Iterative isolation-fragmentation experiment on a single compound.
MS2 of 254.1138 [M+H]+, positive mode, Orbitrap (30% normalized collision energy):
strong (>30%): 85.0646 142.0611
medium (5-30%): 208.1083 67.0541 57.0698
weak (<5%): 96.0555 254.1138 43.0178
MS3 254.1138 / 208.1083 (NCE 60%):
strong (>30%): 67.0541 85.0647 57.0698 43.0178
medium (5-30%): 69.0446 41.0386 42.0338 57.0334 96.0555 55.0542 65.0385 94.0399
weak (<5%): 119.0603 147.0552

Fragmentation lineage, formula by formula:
C11H16N3O4+, minus CH2O2 gives C10H14N3O2+
FORMULA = C11H15N3O4
SMILES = O=C(O)Cn1cc(NC(=O)C2CCCCO2)cn1
